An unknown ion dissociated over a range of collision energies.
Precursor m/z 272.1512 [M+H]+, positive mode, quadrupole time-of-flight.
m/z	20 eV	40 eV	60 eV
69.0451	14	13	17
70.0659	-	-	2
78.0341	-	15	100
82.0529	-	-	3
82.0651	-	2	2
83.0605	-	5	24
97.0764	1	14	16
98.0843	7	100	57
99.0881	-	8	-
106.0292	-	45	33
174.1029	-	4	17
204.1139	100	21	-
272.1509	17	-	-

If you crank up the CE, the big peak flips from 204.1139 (C11H14N3O+) to 78.0341 (C5H4N+).
Q: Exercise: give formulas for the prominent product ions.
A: 204.1139 C11H14N3O+; 174.1029 C10H12N3+; 106.0292 C6H4NO+; 98.0843 C5H10N2+; 97.0764 C5H9N2+; 83.0605 C4H7N2+; 78.0341 C5H4N+; 69.0451 C3H5N2+
Q: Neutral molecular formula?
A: C14H17N5O
Q: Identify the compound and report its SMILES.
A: CN1CCN(C(=O)c2ccncc2)CC1c1ncc[nH]1
